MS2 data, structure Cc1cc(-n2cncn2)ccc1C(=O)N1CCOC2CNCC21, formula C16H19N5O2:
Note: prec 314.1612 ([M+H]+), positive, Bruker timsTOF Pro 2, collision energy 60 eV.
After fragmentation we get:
77.039 32 C6H5+
78.034 18 C5H4N+
89.039 2 C7H5+
104.050 100 C7H6N+
131.061 9
132.045 54 C8H6NO+
158.071 10 C9H8N3+
159.056 11
186.067 18 C10H8N3O+
Ion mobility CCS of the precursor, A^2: 178.4
